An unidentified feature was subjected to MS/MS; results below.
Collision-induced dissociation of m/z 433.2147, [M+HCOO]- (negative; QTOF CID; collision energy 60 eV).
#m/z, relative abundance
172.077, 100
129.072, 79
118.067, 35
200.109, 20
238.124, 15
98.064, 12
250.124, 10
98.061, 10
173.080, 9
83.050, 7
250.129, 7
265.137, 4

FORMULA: C22H29FN2O3
NAME: N-{[1-(7,8-dihydronaphthalene-2-carbonyl)-4-hydroxypiperidin-4-yl]methyl}-2-fluoro-3-methylbutanamide
SMILES: CC(C)C(F)C(=O)NCC1(O)CCN(C(=O)c2ccc3c(c2)CCC=C3)CC1
